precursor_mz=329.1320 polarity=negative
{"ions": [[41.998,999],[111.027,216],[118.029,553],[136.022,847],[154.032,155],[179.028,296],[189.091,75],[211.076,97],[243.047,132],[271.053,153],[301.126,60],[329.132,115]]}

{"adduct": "[M-H]-", "formula": "C18H22N2O2S", "fragments": "271.053 C14H11N2O2S-, 179.028 C8H7N2OS-, 154.032 C7H8NOS-, 136.022 C7H6NS-, 118.029 C7H4NO-, 111.027 C6H7S-, 41.998 CNO-", "groups": "amide, benzene ring, thiophene", "smiles": "CCCCOc1cccc(C=NNC(=O)c2csc(C)c2C)c1", "instrument": "Orbitrap ID-X", "collision_energy": "NCE 45"}
